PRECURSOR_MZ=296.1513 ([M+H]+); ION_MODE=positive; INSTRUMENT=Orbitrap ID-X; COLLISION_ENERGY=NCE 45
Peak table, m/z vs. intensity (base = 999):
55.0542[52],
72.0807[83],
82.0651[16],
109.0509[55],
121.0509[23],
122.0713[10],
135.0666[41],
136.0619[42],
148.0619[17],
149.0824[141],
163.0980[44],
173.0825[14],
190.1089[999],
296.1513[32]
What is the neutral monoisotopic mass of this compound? 295.1433. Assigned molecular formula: C16H17N5O. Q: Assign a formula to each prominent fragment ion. 190.1089 C9H12N5+; 72.0807 C4H10N+; 55.0542 C4H7+. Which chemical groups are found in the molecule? benzene ring; pyrazole; pyrimidine. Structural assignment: CC1(C)CN(c2ncnc3[nH]ncc23)Cc2ccccc2O1.
